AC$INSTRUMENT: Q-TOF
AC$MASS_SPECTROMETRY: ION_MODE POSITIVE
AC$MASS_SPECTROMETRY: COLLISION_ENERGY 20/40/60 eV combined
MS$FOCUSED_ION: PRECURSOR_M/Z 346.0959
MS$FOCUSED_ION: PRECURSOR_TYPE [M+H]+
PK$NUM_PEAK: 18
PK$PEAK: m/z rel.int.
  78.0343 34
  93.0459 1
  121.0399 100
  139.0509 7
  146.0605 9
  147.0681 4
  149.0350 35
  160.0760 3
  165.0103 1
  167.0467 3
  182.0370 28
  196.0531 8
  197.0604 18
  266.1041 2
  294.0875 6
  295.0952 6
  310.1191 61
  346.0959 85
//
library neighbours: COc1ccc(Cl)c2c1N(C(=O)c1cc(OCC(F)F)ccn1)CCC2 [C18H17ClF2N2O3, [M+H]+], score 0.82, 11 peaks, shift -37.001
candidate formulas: C17H16ClN3O3 (+1.8 ppm), C15H18ClF2N3S (+2.4 ppm), C12H17Cl2N7O (+4.2 ppm), C10H21ClFN5OS2 (+7.6 ppm), C10H21ClN3O6P (+8.6 ppm); 86 CHNOPSFCl formulas within 10 ppm
formula: C17H16ClN3O3
neutral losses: ClH (hydrogen chloride) to 310.1191
rdbe: 11
smiles: COc1ccc(Cl)c2c1N(C(=O)c1ccc(C(N)=O)cn1)CCC2
